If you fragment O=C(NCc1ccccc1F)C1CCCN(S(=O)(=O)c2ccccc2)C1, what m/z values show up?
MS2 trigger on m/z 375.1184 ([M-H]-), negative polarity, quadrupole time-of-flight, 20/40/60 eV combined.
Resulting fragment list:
131.0373 ... 9 <C8H5NO-> / 141.0019 ... 100 <C6H5O2S-> / 156.0126 ... 11 <C6H6NO2S-> / 186.0917 ... 8 <C12H12NO-> / 224.0756 ... 20 / 249.0692 ... 9 <C12H13N2O2S-> / 355.1123 ... 14 <C19H19N2O3S-> / 375.1183 ... 57 <C19H20FN2O3S->
